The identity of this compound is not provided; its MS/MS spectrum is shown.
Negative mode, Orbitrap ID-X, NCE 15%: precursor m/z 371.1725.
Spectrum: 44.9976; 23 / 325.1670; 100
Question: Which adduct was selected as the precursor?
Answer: [M+HCOO]-
Question: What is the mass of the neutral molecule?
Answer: 326.1743
Question: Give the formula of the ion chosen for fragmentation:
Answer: C19H23N4O4-
Question: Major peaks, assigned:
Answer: 325.1670 C18H21N4O2-
Question: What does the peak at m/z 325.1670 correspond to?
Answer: C18H21N4O2-
Question: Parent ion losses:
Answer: CH2O2 (formic acid from the adduct) to 325.1670
Question: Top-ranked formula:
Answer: C18H22N4O2
Question: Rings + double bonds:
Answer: 10
Question: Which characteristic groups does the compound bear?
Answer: amide, benzene ring, piperidine, pyrazole
Question: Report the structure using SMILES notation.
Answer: CC(=O)Nc1ccc(C(=O)N2CCCC(c3cnn(C)c3)C2)cc1
